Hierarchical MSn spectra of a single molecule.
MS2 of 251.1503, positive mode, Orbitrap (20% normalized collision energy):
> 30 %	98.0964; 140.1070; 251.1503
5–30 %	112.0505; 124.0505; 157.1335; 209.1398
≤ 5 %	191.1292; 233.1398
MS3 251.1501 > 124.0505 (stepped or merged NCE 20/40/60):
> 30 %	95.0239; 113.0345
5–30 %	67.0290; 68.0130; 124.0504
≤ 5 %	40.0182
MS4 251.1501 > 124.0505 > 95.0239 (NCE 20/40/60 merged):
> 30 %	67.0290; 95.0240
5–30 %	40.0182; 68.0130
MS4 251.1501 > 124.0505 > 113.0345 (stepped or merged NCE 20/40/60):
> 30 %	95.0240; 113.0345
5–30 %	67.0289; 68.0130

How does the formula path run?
C12H19N4O2+ -(C7H13NO)-> C5H6N3O+ -(CH3N)-> C4H3N2O+
1. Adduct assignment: [M+H]+
2. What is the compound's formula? C12H18N4O2
3. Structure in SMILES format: CC(=O)N1CCC(NC(=O)c2cnc[nH]2)C(C)C1
